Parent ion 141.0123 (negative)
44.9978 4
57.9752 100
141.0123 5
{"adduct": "[M-H]-", "neutral_mass": "142.0201", "candidate_formulas": "C3H8FO3P (+0.5 ppm), C4H8ClFO2 (-0.8 ppm), C5H6N2OS (-3.6 ppm)", "formula": "C5H6N2OS", "class": "Organoheterocyclic compounds > Diazines > Pyrimidines and pyrimidine derivatives", "smiles": "Cc1cc(=O)nc(S)[nH]1", "name": "methylthiouracil", "instrument": "Orbitrap ID-X", "collision_energy": "NCE 30%"}
